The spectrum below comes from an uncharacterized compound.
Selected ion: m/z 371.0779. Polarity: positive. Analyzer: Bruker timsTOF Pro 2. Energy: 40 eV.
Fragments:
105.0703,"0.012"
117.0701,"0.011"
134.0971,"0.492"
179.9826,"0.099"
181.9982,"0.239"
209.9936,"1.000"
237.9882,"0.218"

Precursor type [M+H]+; M(neutral) = 371.0779 - 1.0073 = 370.0706 Da.
formula_candidates=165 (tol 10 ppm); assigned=C17H14ClF3N2O2; error=+2.8 ppm; rdbe=10
Consistent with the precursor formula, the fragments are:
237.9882 C8H4ClF3NO2+, loss of C9H11N
209.9936 C7H4ClF3NO+, loss of C10H11NO
181.9982 C6H4ClF3N+, loss of C11H11NO2
179.9826 C6H2ClF3N+, loss of C11H13NO2
Putative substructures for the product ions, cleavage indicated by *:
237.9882 *C(=O)Cn1cc(C(F)(F)F)cc(Cl)c1=O
209.9936 *Cn1cc(C(F)(F)F)cc(Cl)c1=O
Candidate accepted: O=C(Cn1cc(C(F)(F)F)cc(Cl)c1=O)N1CCc2ccccc2C1, C17H14ClF3N2O2.
